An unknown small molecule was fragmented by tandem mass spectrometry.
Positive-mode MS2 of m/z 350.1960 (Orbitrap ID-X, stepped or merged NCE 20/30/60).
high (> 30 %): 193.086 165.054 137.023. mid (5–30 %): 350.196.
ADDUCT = [M+H]+
FORMULA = C19H27NO5
NAME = ethyl 1-(3,4-diethoxybenzoyl)-3-piperidinecarboxylate
SMILES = CCOC(=O)C1CCCN(C(=O)c2ccc(OCC)c(OCC)c2)C1
